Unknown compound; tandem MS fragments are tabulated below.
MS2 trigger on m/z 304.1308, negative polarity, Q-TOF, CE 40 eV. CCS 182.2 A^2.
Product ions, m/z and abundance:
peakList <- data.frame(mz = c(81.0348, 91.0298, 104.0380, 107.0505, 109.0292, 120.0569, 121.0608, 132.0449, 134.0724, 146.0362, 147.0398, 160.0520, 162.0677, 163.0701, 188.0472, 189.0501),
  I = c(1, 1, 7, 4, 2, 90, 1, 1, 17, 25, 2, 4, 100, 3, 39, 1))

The [M-H]- assignment implies a neutral mass of 304.1308 + 1.0073 = 305.1381 Da.
Of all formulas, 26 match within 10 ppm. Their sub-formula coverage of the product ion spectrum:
C15H19N3O4 +1.7 ppm, 99%
C13H24NO5P -3.7 ppm, 98%
C13H16FN7O -6.4 ppm, 98%
Result: C15H19N3O4 explains the most MS/MS signal at +1.7 ppm, RDBE 8.
Interpretation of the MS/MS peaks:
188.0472 C9H6N3O2-, loss of C6H12O2
162.0677 C8H8N3O-, loss of C7H10O3
160.0520 C8H6N3O-, loss of C7H12O3
146.0362 C7H4N3O-, loss of C8H14O3
134.0724 C7H8N3-, loss of C8H10O4
120.0569 C6H6N3-, loss of C9H12O4
104.0380 C6H4N2-, loss of C9H14NO4
Substructure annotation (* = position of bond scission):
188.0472 *C(=O)Nc1cc(-c2ccc(C)o2)n[nH]1
162.0677 *Nc1cc(-c2ccc(C)o2)n[nH]1
160.0520 *Nc1cc(-c2ccc(C)o2)n[nH]1
146.0362 *Nc1cc(-c2ccc(*)o2)n[nH]1
Best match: COC(=O)CCCCC(=O)Nc1cc(-c2ccc(C)o2)n[nH]1 [C15H19N3O4]
